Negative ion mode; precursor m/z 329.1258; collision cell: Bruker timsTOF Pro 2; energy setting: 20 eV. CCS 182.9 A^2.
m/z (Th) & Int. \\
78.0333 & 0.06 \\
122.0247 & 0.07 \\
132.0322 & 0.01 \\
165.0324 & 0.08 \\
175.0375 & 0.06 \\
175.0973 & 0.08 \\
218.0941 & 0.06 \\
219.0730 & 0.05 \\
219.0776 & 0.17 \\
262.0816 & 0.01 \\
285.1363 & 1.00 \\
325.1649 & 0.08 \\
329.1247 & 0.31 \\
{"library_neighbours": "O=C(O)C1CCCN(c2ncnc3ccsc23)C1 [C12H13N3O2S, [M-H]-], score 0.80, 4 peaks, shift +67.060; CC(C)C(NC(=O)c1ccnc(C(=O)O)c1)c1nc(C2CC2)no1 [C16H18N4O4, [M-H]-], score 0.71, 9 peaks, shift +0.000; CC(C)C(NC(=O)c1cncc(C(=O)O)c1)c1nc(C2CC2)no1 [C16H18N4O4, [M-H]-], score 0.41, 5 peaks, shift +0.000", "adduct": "[M-H]-", "neutral_mass": "330.1328", "formula": "C16H18N4O4", "neutral_losses": "CO2 (carbon dioxide) to 285.1363", "smiles": "CCc1n[nH]c(=O)c(CNC(=O)c2cccc(C(=O)O)n2)c1CC", "name": "6-{[(5,6-diethyl-3-oxo-2,3-dihydropyridazin-4-yl)methyl]carbamoyl}pyridine-2-carboxylic acid"}
